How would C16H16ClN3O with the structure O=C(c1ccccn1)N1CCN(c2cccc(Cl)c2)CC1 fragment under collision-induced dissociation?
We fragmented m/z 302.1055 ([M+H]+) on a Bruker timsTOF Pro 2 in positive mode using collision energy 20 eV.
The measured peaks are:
78.035 <0.03> [C5H4N+]
106.029 <0.05> [C6H4NO+]
149.072 <1.00> [C8H9N2O+]
175.087 <0.09> [C10H11N2O+]
259.064 <0.20> [C14H12ClN2O+]
284.096 <0.13> [C16H15ClN3+]
302.106 <0.40> [C16H17ClN3O+]
CCS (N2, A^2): 167.7
